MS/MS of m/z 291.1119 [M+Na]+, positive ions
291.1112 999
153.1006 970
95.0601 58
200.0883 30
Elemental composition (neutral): C13H17FN2O3. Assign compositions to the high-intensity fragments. 153.1006 C6H14N2NaO+, 95.0601 C5H7N2+. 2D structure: CCCNC(=O)CCNC(=O)c1c(O)cccc1F. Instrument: Bruker timsTOF Pro 2. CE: stepped 20/40/60 eV. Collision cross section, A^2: 169.4.
